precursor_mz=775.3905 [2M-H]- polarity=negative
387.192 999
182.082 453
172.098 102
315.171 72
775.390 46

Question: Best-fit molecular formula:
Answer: C21H28N2O5
Question: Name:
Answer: 3-{1-[1-(2,3-dimethylphenyl)-5-oxopyrrolidin-3-yl]-N-(oxan-4-yl)formamido}propanoic acid
Question: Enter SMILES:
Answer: Cc1cccc(N2CC(C(=O)N(CCC(=O)O)C3CCOCC3)CC2=O)c1C
Question: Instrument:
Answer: Bruker timsTOF Pro 2
Question: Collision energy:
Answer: 20/40/60 eV combined
Question: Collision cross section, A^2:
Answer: 281.6
